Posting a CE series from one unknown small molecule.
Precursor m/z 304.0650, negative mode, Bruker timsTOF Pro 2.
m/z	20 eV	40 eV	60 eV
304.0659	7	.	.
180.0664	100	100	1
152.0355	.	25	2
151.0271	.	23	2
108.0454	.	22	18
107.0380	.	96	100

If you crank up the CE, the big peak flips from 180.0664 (C9H10NO3-) to 107.0380 (C6H5NO-).
1. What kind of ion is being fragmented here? [M-H]-
2. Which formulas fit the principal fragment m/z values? 180.0664 C9H10NO3-, 152.0355 C7H6NO3-, 151.0271 C7H5NO3-, 108.0454 C6H6NO-, 107.0380 C6H5NO-
3. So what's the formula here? C15H15NO4S
4. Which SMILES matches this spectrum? CCOC(=O)c1ccc(NC(=O)Cc2ccsc2)c(O)c1
